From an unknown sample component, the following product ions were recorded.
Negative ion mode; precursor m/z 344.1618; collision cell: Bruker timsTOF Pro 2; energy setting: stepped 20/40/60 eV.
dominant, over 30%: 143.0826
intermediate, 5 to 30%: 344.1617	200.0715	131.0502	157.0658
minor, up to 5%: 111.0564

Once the [M-H]- adduct is accounted for, M = 344.1618 + 1.0073 = 345.1691 Da.
We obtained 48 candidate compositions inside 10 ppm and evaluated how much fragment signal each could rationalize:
C9H25FN7O4P +0.3 ppm, 95%
C18H23N3O4 +0.6 ppm, 100%
C11H23N9O2S -1.3 ppm, 100%
C11H20FN9O3 +5.1 ppm, 100%
C16H20FN7O -6.5 ppm, 100%
Coverage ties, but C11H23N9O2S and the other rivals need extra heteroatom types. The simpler C18H23N3O4 is right (+0.6 ppm; RDBE 9).
What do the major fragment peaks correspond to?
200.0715 C12H10NO2-, loss of C6H12N2O2
157.0658 C11H9O-, loss of C7H13N3O3
143.0826 C6H11N2O2-, loss of C12H11NO2
131.0502 C9H7O-, loss of C9H15N3O3
Here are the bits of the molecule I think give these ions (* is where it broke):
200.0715 *C(=O)NC(C)c1oc2ccccc2c1C
157.0658 *C(C)c1oc2ccccc2c1C
143.0826 *N1CC(=O)N(CCOC)C1
131.0502 *c1oc2ccccc2c1C
Spectrum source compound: COCCN1CN(C(=O)NC(C)c2oc3ccccc3c2C)CC1=O, C18H23N3O4.
